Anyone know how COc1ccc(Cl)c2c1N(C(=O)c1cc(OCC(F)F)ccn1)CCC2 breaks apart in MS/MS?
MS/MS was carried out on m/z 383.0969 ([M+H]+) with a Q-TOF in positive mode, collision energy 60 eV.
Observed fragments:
ions <- data.frame(mz = c(76.019, 83.030, 93.022, 96.025, 138.036, 146.061, 158.042, 160.077, 176.053, 182.037, 267.077, 331.090),
  intensity = c(6, 3, 6, 20, 7, 7, 100, 3, 10, 20, 6, 3),
  assignment = c(NA, "C2H5F2O+", NA, NA, NA, NA, "C7H6F2NO+", NA, NA, NA, "C15H11N2O3+", NA))
